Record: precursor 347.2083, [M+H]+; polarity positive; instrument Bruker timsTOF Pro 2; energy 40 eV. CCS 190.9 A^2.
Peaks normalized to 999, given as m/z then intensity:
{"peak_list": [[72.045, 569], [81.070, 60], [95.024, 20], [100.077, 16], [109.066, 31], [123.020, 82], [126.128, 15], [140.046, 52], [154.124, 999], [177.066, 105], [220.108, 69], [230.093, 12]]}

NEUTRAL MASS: 346.2005
PRECURSOR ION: C18H27N4O3+
FRAGMENTS: 220.108 C11H14N3O2+, 177.066 C9H9N2O2+, 154.124 C9H16NO+, 123.020 C5H3N2O2+, 72.045 C3H6NO+
FORMULA: C18H26N4O3
RDBE: 8
GROUPS: amide
SMILES: CN(C)C(=O)C1CCCC(NC(=O)c2cnc(OCC3CC3)cn2)C1
